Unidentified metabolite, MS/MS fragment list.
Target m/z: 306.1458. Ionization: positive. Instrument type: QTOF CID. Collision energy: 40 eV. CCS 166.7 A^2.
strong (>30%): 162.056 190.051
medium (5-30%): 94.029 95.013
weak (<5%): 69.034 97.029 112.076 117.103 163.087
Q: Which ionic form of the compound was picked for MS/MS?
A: [M+H]+
Q: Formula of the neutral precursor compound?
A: C15H19N3O4
Q: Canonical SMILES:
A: CCN(CC(=O)NC)C(=O)Cc1nc(-c2ccco2)oc1C
